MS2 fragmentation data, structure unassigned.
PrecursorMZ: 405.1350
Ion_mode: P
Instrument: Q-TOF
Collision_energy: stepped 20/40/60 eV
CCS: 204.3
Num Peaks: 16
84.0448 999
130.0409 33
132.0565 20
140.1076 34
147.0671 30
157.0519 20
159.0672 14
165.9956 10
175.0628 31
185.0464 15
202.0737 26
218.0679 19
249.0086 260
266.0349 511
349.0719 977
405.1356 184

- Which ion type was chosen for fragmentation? [M+H]+
- What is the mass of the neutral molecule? 404.1267
- What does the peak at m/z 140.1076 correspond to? C8H14NO+
- What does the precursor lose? C4H8 (butene) to 349.0719
- Suggest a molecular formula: C17H20N6O4S
- Suggested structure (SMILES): CC(C)(C)N1CC(NC(=O)c2ccc3c(c2)S(=O)(=O)Nc2ncnn2-3)CC1=O
